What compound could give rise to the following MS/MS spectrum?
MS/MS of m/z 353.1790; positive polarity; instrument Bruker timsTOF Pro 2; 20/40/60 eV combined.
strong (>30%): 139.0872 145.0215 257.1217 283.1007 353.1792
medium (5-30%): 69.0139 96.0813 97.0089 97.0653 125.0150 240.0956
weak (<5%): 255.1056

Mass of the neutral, [M+H]+ basis: 353.1790 - 1.0073 = 352.1717 Da
Taking C17H22F2N4O2 from the 52 candidates at 10 ppm (+1.8 ppm error, RDBE 8).
What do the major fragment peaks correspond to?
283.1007 C12H13F2N4O2+, loss of C5H10
257.1217 C11H15F2N4O+, loss of C6H8O
145.0215 C5H3F2N2O+, loss of C12H20N2O
125.0150 C5H2FN2O+, loss of C12H21FN2O
97.0653 C6H9O+, loss of C11H14F2N4O
The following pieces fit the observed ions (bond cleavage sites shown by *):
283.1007 *C(=O)N1CC2CCC(C1)N2C(=O)c1cc(C(F)F)[nH]n1
257.1217 *N1CC2CCC(C1)N2C(=O)c1cc(C(F)F)[nH]n1
145.0215 *C(=O)c1cc(C(F)F)[nH]n1
97.0653 *C(=O)CC1(C)CC1
Conclusion: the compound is CC1(CC(=O)N2CC3CCC(C2)N3C(=O)c2cc(C(F)F)[nH]n2)CC1, formula C17H22F2N4O2.
